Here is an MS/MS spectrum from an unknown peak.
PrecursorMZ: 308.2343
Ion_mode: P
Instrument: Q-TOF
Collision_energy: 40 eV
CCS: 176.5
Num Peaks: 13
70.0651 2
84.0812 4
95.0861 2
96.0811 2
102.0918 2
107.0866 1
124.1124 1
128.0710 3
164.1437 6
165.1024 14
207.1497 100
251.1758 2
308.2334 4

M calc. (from [M+H]+): 308.2343 - 1.0073 = 307.2270 Da
At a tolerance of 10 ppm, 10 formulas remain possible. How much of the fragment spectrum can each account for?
C17H29N3O2 +3.4 ppm, 99%
C12H30ClN7 +6.2 ppm, 77%
C10H26FN9O +8.4 ppm, 87%
best_formula=C17H29N3O2 ppm_error=+3.4 rdbe=5
Sub-formulas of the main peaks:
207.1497 C12H19N2O+, loss of C5H11NO
165.1024 C9H13N2O+, loss of C8H17NO
164.1437 C11H18N+, loss of C6H12N2O2
128.0710 C6H10NO2+, loss of C11H20N2
84.0812 C5H10N+, loss of C12H20N2O2; tetrahydropyridinium (piperidine type)
Substructures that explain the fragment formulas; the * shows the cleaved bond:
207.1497 *C(=O)NC1C2CCCC1CN(C1CC1)C2
165.1024 *C(=O)NC1C2CCCC1CN(*)C2
164.1437 *C1C2CCCC1CN(C1CC1)C2
128.0710 *C(=O)N1CCCC(O)C1
What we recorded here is N-{3-cyclopropyl-3-azabicyclo[3.3.1]nonan-9-yl}-3-hydroxypiperidine-1-carboxamide, with formula C17H29N3O2 and SMILES O=C(NC1C2CCCC1CN(C1CC1)C2)N1CCCC(O)C1.
